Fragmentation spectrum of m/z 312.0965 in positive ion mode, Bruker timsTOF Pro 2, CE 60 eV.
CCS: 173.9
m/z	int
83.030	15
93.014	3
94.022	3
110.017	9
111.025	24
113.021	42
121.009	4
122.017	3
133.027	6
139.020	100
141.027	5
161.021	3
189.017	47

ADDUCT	[M+H]+
FORMULA	C14H12F3N3O2
GROUPS	amide; benzene ring; pyrazole; aryl fluoride
NAME	4-[5-(difluoromethoxy)-2-fluorobenzoyl]-2H,4H,5H,6H,7H-pyrazolo[4,3-b]pyridine
SMILES	C1Cc2n[nH]cc2N(C(=O)c2cc(OC(F)F)ccc2F)C1
